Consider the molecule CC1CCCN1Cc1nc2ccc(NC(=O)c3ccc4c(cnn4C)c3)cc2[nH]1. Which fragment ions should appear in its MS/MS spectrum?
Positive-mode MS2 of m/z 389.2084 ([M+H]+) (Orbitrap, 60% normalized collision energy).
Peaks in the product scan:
ABUNDANT (> 30 %) at m/z 159.055 [C9H7N2O+].
LESS ABUNDANT (5–30 %) at m/z 98.096 [C6H12N+].
LOW ABUNDANCE (≤ 5 %) at m/z 69.070 [C5H9+],86.096 [C5H12N+],149.071.
